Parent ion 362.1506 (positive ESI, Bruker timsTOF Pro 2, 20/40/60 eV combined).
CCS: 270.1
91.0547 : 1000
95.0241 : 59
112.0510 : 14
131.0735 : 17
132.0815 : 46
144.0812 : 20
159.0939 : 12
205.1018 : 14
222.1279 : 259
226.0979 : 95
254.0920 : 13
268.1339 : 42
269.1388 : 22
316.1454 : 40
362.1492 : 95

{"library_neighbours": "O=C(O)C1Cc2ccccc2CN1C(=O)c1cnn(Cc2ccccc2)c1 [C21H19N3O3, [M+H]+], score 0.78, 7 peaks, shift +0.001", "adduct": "[M+H]+", "neutral_mass": "361.1426", "formula": "C21H19N3O3", "neutral_losses": "CH2O2 (formic acid (or H2O + CO)) to 316.1454", "smiles": "O=C(NC1(C(=O)O)Cc2ccccc2C1)c1cnn(Cc2ccccc2)c1", "name": "2-(1-benzyl-1H-pyrazole-4-amido)-2,3-dihydro-1H-indene-2-carboxylic acid"}
